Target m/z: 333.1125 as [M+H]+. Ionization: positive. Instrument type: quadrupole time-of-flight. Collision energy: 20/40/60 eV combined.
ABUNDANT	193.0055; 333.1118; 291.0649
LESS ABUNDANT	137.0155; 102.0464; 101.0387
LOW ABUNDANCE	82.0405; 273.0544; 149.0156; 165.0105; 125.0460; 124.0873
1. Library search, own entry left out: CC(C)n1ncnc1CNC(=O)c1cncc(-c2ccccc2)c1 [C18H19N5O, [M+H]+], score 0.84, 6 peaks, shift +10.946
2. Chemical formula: C16H17ClN4O2
3. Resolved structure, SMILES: Cc1c(C(=O)NCc2nncn2C(C)C)oc2ccc(Cl)cc12
4. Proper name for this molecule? 5-chloro-3-methyl-N-{[4-(propan-2-yl)-4H-1,2,4-triazol-3-yl]methyl}-1-benzofuran-2-carboxamide
